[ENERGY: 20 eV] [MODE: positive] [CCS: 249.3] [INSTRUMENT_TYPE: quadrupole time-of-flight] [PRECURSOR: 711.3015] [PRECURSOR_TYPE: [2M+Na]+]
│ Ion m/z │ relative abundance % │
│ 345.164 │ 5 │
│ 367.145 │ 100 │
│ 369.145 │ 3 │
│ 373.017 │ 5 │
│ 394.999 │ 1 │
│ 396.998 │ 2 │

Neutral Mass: 344.1558
Formula: C19H24N2O2S
Rdbe: 9
